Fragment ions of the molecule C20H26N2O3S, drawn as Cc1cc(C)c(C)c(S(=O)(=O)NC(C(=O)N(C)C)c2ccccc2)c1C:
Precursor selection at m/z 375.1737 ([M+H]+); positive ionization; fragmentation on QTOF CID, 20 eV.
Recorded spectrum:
abundant (> 30 %): 134.0970 [C9H12N+] 241.0650
less abundant (5–30 %): 162.0920 [C10H12NO+] 168.0118 [C7H6NO2S+] 133.1017 [C10H13+]
low abundance (≤ 5 %): 243.0628 302.1222 [C17H20NO2S+] 375.1727 [C20H27N2O3S+]
CCS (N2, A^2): 184.1
